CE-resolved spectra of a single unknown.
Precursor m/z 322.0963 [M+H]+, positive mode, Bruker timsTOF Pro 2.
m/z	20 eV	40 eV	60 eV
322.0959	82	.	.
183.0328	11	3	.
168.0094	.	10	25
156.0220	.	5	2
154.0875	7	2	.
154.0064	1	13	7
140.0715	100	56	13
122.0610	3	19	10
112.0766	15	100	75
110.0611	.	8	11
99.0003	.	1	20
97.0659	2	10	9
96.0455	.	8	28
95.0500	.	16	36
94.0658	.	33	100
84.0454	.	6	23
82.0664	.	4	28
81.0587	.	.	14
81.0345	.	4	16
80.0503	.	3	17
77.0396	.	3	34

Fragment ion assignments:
183.0328 C8H8ClN2O+, 168.0094 C10H2NO2+, 122.0610 C7H8NO+, 112.0766 C6H10NO+, 110.0611 C6H8NO+, 99.0003 C5H4Cl+, 97.0659 C6H9O+, 96.0455 C5H6NO+
Chemical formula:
C15H16ClN3O3
Report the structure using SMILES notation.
COc1c(Cl)cccc1-c1noc(CCC2CCC(=O)N2)n1
